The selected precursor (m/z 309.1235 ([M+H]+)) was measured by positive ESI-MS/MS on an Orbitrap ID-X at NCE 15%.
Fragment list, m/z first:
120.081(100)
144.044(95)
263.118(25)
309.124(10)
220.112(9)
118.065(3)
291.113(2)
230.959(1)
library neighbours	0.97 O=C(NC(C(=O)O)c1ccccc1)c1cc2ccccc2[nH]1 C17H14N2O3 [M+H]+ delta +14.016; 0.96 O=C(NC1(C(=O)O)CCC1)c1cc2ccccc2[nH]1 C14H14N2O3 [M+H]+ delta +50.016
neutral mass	308.1161
candidate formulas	C18H16N2O3 (+0.4 ppm), C12H21ClF4O2 (-1.3 ppm), C11H22ClN4O2P (-2.2 ppm), C13H19F3N2OS (-2.6 ppm); 24 CHNOPSFCl formulas within 5 ppm
formula	C18H16N2O3
fragments	263.118 C17H15N2O+, 144.044 C9H6NO+, 120.081 C8H10N+
groups	carboxylic acid; amide; benzene ring; indole
smiles	c12ccccc1[nH]c(C(=O)NC(Cc1ccccc1)C(=O)O)c2
